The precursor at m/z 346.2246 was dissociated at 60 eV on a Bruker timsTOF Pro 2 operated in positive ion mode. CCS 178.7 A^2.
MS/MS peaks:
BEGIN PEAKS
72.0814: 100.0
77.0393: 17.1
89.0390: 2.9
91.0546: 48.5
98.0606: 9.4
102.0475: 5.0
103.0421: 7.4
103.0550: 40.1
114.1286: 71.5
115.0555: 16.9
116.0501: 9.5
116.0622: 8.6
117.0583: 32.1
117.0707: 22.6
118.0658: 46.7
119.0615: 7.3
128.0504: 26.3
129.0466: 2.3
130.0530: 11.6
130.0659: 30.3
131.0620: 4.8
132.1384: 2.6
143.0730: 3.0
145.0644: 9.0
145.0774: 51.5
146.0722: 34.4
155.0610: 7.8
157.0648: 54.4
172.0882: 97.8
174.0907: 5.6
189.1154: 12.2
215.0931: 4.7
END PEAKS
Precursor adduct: [M+H]+. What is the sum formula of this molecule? C18H27N5O2. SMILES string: CC(NC(=O)N(CC(C)(C)O)C(C)C)c1cccc(-n2cncn2)c1.
